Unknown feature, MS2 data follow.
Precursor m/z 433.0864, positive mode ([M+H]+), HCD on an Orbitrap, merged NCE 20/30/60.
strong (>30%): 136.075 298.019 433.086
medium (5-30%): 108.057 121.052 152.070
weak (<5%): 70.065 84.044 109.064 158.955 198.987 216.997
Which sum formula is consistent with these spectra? C19H21BrN4O3. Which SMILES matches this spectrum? COc1ccc(N2CC(C(=O)N3CC(Cn4cc(Br)cn4)C3)CC2=O)cc1.
